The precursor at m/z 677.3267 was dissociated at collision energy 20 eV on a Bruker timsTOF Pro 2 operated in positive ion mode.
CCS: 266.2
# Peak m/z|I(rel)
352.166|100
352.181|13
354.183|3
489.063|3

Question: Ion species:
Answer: [2M+Na]+
Question: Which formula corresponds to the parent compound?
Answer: C17H21N5O2
